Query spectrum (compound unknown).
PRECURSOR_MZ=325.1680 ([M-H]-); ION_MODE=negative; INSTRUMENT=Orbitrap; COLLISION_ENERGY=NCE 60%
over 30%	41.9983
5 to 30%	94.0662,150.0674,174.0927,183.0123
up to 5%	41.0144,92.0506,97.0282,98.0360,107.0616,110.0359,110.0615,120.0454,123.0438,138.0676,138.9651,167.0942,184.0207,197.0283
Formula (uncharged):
C18H22N4O2
Structural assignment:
c1(C(=O)N2CCCCC2c2nc(=O)[nH][nH]2)ccc2c(c1)CCCC2
